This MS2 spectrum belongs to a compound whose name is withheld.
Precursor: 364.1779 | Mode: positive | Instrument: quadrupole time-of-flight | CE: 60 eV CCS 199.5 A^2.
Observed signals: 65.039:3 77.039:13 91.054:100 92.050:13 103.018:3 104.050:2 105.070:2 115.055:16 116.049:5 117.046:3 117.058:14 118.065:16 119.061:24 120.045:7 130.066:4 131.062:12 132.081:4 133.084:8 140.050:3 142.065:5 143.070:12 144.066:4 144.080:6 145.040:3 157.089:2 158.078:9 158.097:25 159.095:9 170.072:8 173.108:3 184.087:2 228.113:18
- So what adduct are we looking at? [M+H]+
- Anyone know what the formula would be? C20H21N5O2
- Which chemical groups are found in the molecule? amide, benzene ring
- Can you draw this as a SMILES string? Cc1nc(C(=O)Nc2ccc(C(N)=O)cc2)nn1-c1ccccc1C(C)C
